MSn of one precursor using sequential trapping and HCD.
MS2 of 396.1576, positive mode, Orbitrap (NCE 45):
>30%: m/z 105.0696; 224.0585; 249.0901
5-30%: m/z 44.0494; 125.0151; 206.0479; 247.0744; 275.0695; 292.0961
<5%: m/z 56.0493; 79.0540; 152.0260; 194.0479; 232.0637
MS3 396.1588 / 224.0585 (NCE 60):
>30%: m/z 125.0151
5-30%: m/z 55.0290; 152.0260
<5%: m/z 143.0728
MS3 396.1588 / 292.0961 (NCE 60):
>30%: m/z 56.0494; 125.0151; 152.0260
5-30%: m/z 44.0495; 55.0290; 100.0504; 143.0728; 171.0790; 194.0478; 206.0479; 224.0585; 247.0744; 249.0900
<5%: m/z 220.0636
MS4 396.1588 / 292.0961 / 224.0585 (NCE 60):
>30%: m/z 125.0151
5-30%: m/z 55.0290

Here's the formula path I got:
C21H23ClN5O+, minus C8H8 gives C13H15ClN5O+
{"adduct": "[M+H]+", "formula": "C21H22ClN5O", "smiles": "CC(NC(=O)N1CCn2c(Cc3ccccc3Cl)nnc2C1)c1ccccc1"}
